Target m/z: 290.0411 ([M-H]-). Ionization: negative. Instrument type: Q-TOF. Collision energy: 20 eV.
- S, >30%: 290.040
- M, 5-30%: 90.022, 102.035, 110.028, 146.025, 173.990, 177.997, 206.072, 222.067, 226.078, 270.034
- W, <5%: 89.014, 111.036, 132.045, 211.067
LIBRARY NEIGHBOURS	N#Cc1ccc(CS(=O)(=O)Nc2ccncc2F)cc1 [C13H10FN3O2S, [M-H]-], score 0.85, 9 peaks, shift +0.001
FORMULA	C13H10FN3O2S
FRAGMENTS	177.997 C8H4NO2S-, 173.990 C5H3FN2O2S-, 102.035 C7H4N-
GROUPS	nitrile; sulfonamide; benzene ring; pyridine; aryl fluoride
SMILES	N(c1ncccc1F)S(=O)(=O)Cc1ccc(C#N)cc1
